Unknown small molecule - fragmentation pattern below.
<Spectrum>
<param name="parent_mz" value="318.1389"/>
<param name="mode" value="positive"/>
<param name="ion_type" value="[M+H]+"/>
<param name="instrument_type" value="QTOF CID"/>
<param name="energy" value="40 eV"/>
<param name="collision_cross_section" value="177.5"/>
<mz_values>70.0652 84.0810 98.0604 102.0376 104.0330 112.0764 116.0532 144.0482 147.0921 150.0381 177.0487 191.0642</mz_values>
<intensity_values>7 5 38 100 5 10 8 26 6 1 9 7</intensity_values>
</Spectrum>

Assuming [M+H]+, subtracting the adduct gives 318.1389 - 1.0073 = 317.1316 Da for the neutral.
Note: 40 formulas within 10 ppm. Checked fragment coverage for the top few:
C12H20FN5O2S -1.7 ppm, 99%
C15H19N5OS +1.9 ppm, 97%
C13H24N3O2PS -3.3 ppm, 98%
C8H24N5O4PS +9.3 ppm, 97%
Candidate C15H19N5OS preferred (+1.9 ppm, RDBE 9); candidates such as C12H20FN5O2S achieve the same coverage only with more heteroatom kinds.
Interpreting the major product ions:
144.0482 C6H10NOS+, loss of C9H10N4
116.0532 C5H10NS+, loss of C10H10N4O
112.0764 C6H10NO+, loss of C9H10N4S
102.0376 C4H8NS+, loss of C11H12N4O
98.0604 C5H8NO+, loss of C10H12N4S
Parts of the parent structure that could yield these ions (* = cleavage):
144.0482 *SCC(=O)N1CCCC1
112.0764 *CC(=O)N1CCCC1
98.0604 *C(=O)N1CCCC1
Result: 2-[1-(3,4-dimethylphenyl)tetrazol-5-yl]sulfanyl-1-pyrrolidin-1-ylethanone | C15H19N5OS | Cc1ccc(-n2nnnc2SCC(=O)N2CCCC2)cc1C
